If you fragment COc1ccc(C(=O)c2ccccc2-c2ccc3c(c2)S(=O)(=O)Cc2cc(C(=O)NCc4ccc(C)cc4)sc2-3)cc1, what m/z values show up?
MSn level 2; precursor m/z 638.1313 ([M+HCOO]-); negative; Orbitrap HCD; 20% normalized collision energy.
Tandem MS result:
445.0553 ... 42
489.0431 ... 2
592.1238 ... 100 (C34H26NO5S2-)
